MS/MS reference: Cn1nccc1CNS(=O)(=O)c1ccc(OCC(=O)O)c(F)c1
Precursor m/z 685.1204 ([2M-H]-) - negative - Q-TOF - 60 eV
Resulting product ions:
m/z 111.0252(9) C6H4FO-; 284.0510(100) C11H11FN3O3S-; 294.0555(8) C12H12N3O4S-.
CCS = 232.5
